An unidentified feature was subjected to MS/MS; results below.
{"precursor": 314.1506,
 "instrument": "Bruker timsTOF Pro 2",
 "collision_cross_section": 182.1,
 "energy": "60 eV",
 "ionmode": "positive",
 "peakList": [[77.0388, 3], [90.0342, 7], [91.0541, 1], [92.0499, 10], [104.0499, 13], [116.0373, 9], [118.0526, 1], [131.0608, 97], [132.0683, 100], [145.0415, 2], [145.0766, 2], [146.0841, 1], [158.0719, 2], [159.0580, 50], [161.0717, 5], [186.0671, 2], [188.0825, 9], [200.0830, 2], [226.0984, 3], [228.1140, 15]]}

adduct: [M+H]+
formula: C17H19N3O3
smiles: Cn1cnc2cc(C(=O)N3CC(C(=O)O)C(C4CC4)C3)ccc21
